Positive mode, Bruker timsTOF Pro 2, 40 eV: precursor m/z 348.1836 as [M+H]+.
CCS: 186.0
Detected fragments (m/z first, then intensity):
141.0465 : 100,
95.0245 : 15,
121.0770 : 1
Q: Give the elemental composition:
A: C17H22FN5O2
Q: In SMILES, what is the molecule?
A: CC(C)c1nnc(C23CCC2CCN3C(=O)c2cnn(CCF)c2)o1
